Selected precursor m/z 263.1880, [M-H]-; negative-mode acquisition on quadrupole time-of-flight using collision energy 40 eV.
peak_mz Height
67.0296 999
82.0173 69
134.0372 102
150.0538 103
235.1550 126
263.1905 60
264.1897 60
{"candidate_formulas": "C14H24N4O (+1.0 ppm), C12H29N2O2P (-5.3 ppm), C7H21FN10 (+6.8 ppm); 6 CHNOPSFCl formulas within 10 ppm", "formula": "C14H24N4O", "fragments": "134.0372 C6H4N3O-, 67.0296 C3H3N2-", "groups": "amide, secondary amine, pyrazole", "name": "N-{2-[(1-cyclobutylbutyl)amino]ethyl}-1H-pyrazole-5-carboxamide", "smiles": "CCCC(NCCNC(=O)c1ccn[nH]1)C1CCC1"}
